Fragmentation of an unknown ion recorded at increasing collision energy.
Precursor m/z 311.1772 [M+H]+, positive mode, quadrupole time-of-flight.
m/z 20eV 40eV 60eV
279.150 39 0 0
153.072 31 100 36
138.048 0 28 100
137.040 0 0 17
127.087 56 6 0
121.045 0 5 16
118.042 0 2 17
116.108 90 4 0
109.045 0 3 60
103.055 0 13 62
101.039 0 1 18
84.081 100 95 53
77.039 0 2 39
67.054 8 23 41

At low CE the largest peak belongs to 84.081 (C5H10N+); by high CE, 138.048 (C8H7FO+) is largest.
Note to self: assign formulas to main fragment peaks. 279.150 C15H20FN2O2+, 153.072 C9H10FO+, 138.048 C8H7FO+, 137.040 C8H6FO+, 127.087 C6H11N2O+, 121.045 C8H6F+, 116.108 C6H14NO+, 109.045 C7H6F+. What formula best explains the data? C16H23FN2O3. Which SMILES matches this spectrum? COc1cc(C(C)NC(=O)NCC2(OC)CCC2)ccc1F.
